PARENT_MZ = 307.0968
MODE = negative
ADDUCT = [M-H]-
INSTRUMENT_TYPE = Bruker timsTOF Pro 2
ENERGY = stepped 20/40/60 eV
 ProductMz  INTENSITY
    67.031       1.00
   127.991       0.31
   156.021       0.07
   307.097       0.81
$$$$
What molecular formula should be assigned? C14H17ClN4O2. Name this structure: 5-chloro-6-ethoxy-N-[1-(1H-imidazol-1-yl)propan-2-yl]pyridine-3-carboxamide. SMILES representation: CCOc1ncc(C(=O)NC(C)Cn2ccnc2)cc1Cl.
